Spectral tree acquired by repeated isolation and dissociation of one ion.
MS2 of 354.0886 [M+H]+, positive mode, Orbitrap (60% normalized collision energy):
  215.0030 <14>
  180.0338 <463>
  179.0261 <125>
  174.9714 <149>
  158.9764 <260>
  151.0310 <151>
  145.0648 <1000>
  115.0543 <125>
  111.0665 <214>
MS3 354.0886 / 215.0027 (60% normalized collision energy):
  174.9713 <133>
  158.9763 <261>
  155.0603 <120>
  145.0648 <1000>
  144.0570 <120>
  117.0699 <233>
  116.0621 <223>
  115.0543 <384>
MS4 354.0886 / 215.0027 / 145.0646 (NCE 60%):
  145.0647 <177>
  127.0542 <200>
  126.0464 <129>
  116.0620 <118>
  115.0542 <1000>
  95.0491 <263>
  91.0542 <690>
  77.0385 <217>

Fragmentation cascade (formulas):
C15H18Cl2N5O+, minus C5H9N5 gives C10H9Cl2O+, minus Cl2 gives C10H9O+
FORMULA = C15H17Cl2N5O
SMILES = Clc1ccc2c(c1Cl)OCCCC2NCc1nnnn1C1CC1
